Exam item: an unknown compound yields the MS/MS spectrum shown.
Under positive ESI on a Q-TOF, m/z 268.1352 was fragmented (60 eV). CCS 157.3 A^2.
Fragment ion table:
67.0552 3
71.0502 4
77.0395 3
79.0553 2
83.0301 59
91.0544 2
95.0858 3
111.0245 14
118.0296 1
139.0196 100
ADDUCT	[M+H]+
FORMULA	C14H18FNO3
SMILES	CC(CC1CCCO1)NC(=O)c1c(O)cccc1F
